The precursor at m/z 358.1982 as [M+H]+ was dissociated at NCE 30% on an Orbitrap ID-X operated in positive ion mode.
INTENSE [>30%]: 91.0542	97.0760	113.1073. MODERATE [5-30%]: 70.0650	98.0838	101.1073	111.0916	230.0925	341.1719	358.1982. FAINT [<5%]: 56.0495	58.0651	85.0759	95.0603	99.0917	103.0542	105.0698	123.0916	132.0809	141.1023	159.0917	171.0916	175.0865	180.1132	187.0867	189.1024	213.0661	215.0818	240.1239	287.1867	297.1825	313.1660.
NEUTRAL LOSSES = H3N (ammonia) to 341.1719
FORMULA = C17H23N7O2
SMILES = CN1CCN(CC(=O)Nc2c(C(N)=O)nnn2Cc2ccccc2)CC1
